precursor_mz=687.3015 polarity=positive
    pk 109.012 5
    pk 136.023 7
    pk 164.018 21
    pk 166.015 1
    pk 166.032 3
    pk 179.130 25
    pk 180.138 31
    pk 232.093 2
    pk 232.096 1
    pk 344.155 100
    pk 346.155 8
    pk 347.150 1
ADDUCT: [2M+H]+
FORMULA: C17H21N5OS
PRECURSOR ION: C34H43N10O2S2+
FRAGMENTS: 344.155 C17H22N5OS+; 179.130 C9H15N4+; 166.032 C8H8NOS+; 164.018 C8H6NOS+; 136.023 C7H6NS+
SMILES: CC(C)(C)c1nnc2n1CCN(Cc1coc(-c3cccs3)n1)C2
INSTRUMENT: Bruker timsTOF Pro 2
COLLISION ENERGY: 60 eV
CCS: 255.9
